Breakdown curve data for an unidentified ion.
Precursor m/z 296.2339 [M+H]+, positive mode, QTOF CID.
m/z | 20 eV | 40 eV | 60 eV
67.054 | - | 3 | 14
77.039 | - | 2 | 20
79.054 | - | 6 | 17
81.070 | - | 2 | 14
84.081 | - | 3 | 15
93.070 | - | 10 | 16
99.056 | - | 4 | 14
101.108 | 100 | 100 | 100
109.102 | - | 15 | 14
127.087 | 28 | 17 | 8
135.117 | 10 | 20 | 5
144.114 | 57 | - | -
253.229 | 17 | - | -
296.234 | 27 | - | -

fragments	253.229 C15H29N2O+, 144.114 C6H14N3O+, 135.117 C10H15+, 127.087 C6H11N2O+, 109.102 C8H13+, 101.108 C5H13N2+, 99.056 C4H7N2O+, 93.070 C7H9+
formula	C16H29N3O2
smiles	C(=O)(CC(C)C1CCCCC1)N1CCCN(C(N)=O)CC1
